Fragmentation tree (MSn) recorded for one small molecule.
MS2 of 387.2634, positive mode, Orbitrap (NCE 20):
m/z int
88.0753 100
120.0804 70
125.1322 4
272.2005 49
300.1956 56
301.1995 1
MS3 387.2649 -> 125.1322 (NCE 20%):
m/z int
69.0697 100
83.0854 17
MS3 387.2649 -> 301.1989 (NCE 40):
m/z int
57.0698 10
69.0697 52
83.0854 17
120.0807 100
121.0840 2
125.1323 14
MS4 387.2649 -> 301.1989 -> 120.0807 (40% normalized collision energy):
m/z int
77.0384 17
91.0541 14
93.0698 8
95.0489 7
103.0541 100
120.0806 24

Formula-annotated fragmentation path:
C23H35N2O3+ -(C14H18N2O3)-> C9H17+
1. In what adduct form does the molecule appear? [M+H]+
2. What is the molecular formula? C23H34N2O3
3. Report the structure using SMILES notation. CC(C)C1CCC(C(=O)NC(Cc2ccccc2)C(=O)N2CCOCC2)CC1
